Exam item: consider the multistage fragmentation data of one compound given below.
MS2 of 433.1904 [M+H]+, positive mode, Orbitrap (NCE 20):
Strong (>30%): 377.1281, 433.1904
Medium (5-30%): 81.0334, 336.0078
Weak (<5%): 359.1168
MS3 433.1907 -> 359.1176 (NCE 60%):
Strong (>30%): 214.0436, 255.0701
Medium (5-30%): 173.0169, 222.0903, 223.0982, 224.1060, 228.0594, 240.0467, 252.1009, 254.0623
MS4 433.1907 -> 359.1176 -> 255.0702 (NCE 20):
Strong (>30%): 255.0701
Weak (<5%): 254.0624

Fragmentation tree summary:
C21H29N4O4S+ -(C4H10O)-> C17H19N4O3S+ -(C4H8O3)-> C13H11N4S+
{"formula": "C21H28N4O4S", "name": "RIP2 kinase inhibitor 2", "smiles": "C(C)(C)(C)S(=O)(=O)c1cc2c(Nc3n[nH]c(C)c3C)ccnc2cc1OCCOC"}
